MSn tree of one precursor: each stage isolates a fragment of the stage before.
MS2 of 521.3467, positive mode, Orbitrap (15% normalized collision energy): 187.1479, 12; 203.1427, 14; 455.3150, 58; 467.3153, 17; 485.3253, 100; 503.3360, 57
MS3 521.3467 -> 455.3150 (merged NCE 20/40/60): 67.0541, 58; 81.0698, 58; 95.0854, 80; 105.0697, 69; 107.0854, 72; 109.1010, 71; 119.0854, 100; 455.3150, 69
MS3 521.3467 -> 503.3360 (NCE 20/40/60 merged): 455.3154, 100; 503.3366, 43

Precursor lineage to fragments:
C30H49O7+ -(CH6O3)-> C29H43O4+
C30H49O7+ -(H2O)-> C30H47O6+
So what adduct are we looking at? [M+H]+
What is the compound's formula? C30H48O7
Known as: Platicodigenin
2D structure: CC1(C)CCC2(C(=O)O)C(O)CC3(C)C(=CCC4C5(C)CC(O)C(O)C(CO)(CO)C5CCC43C)C2C1
